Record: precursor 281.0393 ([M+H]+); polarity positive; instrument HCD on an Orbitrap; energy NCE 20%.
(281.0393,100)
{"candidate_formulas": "C12H9FN2O3S (+0.8 ppm), C12H6F6O (-0.9 ppm), C9H14Cl2N4S (+1.4 ppm), C20H5FO (-1.5 ppm), C5H15ClFN4O2PS (-2.0 ppm); 31 CHNOPSFCl formulas within 5 ppm", "formula": "C12H9FN2O3S", "rdbe": "9"}
